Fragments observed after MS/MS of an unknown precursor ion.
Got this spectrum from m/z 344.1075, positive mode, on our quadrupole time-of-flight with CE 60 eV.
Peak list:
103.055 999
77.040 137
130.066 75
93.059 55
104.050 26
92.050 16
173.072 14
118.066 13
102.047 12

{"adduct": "[M+H]+", "precursor_ion": "C17H18N3O3S+", "fragments": "130.066 C9H8N+, 93.059 C6H7N+, 77.040 C6H5+", "formula": "C17H17N3O3S", "rdbe": "11", "groups": "sulfonamide; benzene ring; pyridine", "smiles": "CS(=O)(=O)N(Cc1ccccn1)Cc1coc(-c2ccccc2)n1"}
